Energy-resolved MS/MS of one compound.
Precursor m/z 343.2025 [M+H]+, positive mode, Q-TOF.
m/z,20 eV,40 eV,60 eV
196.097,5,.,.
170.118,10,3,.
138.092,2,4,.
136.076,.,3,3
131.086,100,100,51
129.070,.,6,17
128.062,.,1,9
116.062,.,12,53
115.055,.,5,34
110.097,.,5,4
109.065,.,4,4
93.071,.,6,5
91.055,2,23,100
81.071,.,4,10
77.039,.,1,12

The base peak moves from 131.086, C10H11+, at the lowest energy to 91.055, C7H7+, at the highest.
1. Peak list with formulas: 170.118 C9H16NO2+, 131.086 C10H11+, 129.070 C10H9+, 116.062 C9H8+, 115.055 C9H7+, 91.055 C7H7+, 77.039 C6H5+
2. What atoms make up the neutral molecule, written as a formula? C20H26N2O3
3. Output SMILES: COC(=O)C1CC12CCN(C(=O)NCc1ccc(C3CC3)cc1)CC2
